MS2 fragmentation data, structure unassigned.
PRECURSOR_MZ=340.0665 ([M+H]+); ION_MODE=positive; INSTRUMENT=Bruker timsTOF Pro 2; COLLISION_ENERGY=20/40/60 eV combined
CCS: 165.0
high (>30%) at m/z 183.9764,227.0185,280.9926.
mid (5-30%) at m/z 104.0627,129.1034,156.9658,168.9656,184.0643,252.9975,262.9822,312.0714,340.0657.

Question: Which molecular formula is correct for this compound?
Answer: C14H18BrN3O2
Question: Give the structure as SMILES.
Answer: CC(C)NC(=O)N1CCNC(=O)C1c1ccccc1Br
